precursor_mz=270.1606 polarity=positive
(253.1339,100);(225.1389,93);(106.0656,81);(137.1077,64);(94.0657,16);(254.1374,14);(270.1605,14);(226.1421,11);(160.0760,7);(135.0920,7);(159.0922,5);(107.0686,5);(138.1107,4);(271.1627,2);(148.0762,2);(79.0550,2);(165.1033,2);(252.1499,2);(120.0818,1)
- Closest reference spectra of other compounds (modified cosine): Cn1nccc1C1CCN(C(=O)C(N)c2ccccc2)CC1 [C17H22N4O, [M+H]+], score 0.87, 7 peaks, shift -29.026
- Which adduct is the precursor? [M+H]+
- Monoisotopic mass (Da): 269.1528
- Write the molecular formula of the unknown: C16H19N3O
- Candidate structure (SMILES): CN(CCc1ccccn1)C(=O)C(N)c1ccccc1
- Instrument: Bruker timsTOF Pro 2
- Which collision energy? 20 eV
- CCS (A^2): 163.4
